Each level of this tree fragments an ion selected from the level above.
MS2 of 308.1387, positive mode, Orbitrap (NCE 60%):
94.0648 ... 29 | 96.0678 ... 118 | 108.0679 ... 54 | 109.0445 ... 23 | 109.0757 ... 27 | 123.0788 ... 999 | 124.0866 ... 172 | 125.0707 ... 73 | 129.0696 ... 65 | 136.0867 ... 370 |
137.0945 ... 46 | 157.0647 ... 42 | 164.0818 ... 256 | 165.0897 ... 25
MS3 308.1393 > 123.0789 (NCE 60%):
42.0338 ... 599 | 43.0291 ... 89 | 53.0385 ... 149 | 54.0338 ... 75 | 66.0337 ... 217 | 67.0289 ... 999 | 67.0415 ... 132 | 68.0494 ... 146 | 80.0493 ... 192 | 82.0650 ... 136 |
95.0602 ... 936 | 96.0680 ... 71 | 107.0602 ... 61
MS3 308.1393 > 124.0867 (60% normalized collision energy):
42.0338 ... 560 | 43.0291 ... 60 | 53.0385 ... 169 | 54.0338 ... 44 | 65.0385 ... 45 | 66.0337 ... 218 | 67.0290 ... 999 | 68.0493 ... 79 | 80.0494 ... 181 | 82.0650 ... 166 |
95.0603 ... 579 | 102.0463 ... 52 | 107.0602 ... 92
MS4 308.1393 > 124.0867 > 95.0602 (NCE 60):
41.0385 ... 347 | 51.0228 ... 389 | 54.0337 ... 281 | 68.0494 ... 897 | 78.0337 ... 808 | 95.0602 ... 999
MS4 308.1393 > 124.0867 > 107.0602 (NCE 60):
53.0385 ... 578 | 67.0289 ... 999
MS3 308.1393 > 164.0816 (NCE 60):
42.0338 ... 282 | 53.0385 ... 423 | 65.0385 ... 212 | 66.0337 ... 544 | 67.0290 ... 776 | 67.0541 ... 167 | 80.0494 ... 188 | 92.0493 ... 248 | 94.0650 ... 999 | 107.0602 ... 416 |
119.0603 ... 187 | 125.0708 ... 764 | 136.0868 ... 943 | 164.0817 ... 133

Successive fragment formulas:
C18H18N3O2+ -(C12H9O2)-> C6H9N3+
C18H18N3O2+ -(C12H8O2)-> C6H10N3+ -(CH3N)-> C5H7N2+
C18H18N3O2+ -(C12H8O2)-> C6H10N3+ -(H3N)-> C6H7N2+
C18H18N3O2+ -(C10H8O)-> C8H10N3O+
- Which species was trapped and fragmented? [M+H]+
- Candidate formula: C18H17N3O2
- Propose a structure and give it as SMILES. Cc1cc(C)nc(NC(=O)COc2ccc3ccccc3c2)n1
